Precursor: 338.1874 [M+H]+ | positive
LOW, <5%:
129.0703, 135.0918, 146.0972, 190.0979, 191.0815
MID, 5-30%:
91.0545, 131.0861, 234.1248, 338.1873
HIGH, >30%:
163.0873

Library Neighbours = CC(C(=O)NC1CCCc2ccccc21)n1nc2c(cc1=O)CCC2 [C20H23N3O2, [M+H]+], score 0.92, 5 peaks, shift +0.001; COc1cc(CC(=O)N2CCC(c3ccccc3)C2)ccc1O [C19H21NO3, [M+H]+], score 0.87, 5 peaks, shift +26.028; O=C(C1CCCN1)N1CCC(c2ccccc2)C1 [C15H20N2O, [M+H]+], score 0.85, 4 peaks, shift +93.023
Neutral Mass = 337.1790
Candidate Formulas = C14H29Cl2N5 (+0.4 ppm), C18H28NO3P (-1.7 ppm), C20H23N3O2 (+3.3 ppm), C15H23F4N3O (+7.1 ppm); 28 CHNOPSFCl formulas within 10 ppm
Formula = C20H23N3O2
Fragments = 234.1248 C12H16N3O2+; 163.0873 C9H11N2O+; 131.0861 C10H11+; 129.0703 C10H9+; 91.0545 C7H7+
Diagnostic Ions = 91.0545 = benzyl/tropylium
Smiles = CC1Cc2ccccc2CN1C(=O)c1cc(N2CCOCC2)ccn1
Instrument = Bruker timsTOF Pro 2
Collision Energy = 40 eV
Ccs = 183.9
